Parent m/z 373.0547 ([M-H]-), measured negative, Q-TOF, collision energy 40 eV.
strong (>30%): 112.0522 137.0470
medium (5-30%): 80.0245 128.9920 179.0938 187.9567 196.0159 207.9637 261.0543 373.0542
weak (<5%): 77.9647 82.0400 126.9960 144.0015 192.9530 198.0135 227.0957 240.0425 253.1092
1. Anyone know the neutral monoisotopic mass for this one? 374.0616
2. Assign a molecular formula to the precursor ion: C14H15ClFN4O3S-
3. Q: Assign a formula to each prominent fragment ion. 207.9637 C6H4ClFNO2S-, 137.0470 C5H5N4O-, 128.9920 C6H3ClF-, 112.0522 C4H6N3O-, 80.0245 C3H2N3-
4. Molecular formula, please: C14H16ClFN4O3S
5. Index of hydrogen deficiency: 8
6. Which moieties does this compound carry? methoxy; sulfonamide; benzene ring; aryl fluoride; aryl chloride
7. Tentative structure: c1ccc(Cl)c(F)c1S(=O)(=O)NC1CCCn2nc(COC)nc21
